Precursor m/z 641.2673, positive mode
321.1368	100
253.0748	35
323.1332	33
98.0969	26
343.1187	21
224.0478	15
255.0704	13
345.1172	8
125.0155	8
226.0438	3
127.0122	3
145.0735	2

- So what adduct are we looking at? [2M+H]+
- Which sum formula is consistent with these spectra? C17H21ClN2O2
- Identify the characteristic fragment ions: 125.0155 = chlorobenzyl
- Give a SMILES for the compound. O=C(NCc1ccccc1Cl)C1CC(=O)N(C2CCCC2)C1
- Which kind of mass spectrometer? Bruker timsTOF Pro 2
- Which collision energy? 40 eV
- Collision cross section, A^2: 251.5
